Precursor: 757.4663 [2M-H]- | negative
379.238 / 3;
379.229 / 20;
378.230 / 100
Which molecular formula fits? C22H29N5O. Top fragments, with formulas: 378.230 C22H28N5O-. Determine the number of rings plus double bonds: 11. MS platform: Bruker timsTOF Pro 2. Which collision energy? 40 eV.
